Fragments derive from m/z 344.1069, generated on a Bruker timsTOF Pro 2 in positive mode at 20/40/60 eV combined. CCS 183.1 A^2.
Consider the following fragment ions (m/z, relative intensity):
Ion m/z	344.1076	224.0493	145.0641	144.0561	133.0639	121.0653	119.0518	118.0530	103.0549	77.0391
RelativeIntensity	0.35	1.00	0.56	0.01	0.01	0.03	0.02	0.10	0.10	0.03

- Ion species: [M+H]+
- Composition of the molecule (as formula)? C17H17N3O3S
- What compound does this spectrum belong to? 2-[(6-methanesulfonylquinazolin-4-yl)amino]-2-phenylethan-1-ol
- SMILES: CS(=O)(=O)c1ccc2ncnc(NC(CO)c3ccccc3)c2c1
